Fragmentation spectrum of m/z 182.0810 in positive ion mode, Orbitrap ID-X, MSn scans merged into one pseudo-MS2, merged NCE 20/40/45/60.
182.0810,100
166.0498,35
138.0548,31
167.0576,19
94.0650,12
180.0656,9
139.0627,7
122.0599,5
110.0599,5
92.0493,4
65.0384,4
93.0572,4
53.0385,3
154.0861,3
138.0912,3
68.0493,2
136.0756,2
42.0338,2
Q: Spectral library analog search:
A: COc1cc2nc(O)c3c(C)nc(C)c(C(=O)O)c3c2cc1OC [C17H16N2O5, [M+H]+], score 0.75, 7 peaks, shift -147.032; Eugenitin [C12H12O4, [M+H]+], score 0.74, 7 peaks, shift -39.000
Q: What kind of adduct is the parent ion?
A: [M+H]+
Q: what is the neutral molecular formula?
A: C9H11NO3
Q: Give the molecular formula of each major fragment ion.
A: 167.0576 C8H9NO3+; 166.0498 C8H8NO3+; 139.0627 C7H9NO2+; 138.0548 C7H8NO2+; 94.0650 C6H8N+
Q: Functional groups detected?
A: carboxylic acid, pyridine
Q: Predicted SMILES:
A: CCc1cc(C(=O)O)cn(C)c1=O
